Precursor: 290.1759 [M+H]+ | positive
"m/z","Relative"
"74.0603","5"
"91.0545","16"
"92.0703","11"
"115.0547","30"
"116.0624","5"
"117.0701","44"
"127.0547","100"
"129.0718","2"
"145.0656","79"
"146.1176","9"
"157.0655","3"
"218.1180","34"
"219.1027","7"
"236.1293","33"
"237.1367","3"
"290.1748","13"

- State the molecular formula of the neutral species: C17H23NO3
- What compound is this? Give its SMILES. c1(C2CC2C(=O)NCC(O)COCC2CC2)ccccc1
- Instrument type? Bruker timsTOF Pro 2
- Collision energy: 20/40/60 eV combined
- CCS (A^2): 172.2
